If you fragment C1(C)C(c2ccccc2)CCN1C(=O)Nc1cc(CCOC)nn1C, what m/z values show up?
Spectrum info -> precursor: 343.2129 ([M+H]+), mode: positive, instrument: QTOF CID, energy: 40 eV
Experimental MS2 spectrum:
182.093 | 11 (C8H12N3O2+); 160.113 | 3 (C11H14N+); 150.067 | 100 (C7H8N3O+); 145.102 | 7 (C11H13+); 117.071 | 3 (C9H9+)
CCS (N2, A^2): 192.0
